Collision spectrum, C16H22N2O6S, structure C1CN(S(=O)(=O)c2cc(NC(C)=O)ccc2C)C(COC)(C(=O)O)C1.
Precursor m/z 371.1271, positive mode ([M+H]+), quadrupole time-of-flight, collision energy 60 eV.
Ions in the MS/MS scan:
<peakList>
<ion mz="77.038" intensity="21" assignment="C6H5+"/>
<ion mz="79.054" intensity="23" assignment="C6H7+"/>
<ion mz="80.049" intensity="11" assignment="C5H6N+"/>
<ion mz="82.065" intensity="21" assignment="C5H8N+"/>
<ion mz="85.065" intensity="3" assignment="C5H9O+"/>
<ion mz="98.060" intensity="11" assignment="C5H8NO+"/>
<ion mz="106.065" intensity="100" assignment="C7H8N+"/>
<ion mz="107.050" intensity="11" assignment="C7H7O+"/>
<ion mz="112.076" intensity="7" assignment="C6H10NO+"/>
<ion mz="114.092" intensity="17" assignment="C6H12NO+"/>
<ion mz="135.091" intensity="6"/>
<ion mz="148.077" intensity="19" assignment="C9H10NO+"/>
</peakList>
Collision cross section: 176.6
